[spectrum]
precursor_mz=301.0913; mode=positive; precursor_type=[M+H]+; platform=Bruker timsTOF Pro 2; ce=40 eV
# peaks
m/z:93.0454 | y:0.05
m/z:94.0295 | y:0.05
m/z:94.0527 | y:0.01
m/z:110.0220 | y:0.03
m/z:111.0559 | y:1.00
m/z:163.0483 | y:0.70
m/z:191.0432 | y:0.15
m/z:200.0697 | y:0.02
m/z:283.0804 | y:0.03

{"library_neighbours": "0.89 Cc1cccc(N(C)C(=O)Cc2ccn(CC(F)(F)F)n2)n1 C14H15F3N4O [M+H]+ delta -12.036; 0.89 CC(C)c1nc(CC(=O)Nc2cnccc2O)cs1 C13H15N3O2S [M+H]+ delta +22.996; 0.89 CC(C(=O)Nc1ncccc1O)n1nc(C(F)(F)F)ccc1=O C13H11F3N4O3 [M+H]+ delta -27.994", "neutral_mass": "300.0834", "formula": "C12H11F3N4O2", "fragments": "283.0804 C12H10F3N4O+; 191.0432 C7H6F3N2O+; 163.0483 C6H6F3N2+", "smiles": "O=C(Cc1ccn(CC(F)(F)F)n1)Nc1ncccc1O"}
